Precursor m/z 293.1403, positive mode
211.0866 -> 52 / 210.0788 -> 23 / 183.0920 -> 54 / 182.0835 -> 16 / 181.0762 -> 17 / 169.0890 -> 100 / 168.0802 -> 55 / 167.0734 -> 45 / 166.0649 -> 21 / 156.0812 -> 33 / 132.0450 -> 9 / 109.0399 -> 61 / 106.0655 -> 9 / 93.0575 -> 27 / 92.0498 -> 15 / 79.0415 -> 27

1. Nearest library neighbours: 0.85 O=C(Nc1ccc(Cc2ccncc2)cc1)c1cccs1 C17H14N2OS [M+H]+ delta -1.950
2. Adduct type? [M+H]+
3. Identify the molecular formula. C17H16N4O
4. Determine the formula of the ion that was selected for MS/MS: C17H17N4O+
5. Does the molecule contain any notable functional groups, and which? amide; benzene ring; pyridine; pyrazole
6. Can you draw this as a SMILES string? Cn1nccc1C(=O)Nc1ccc(Cc2ccncc2)cc1
7. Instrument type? Bruker timsTOF Pro 2
8. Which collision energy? 60 eV
9. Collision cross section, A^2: 184.3
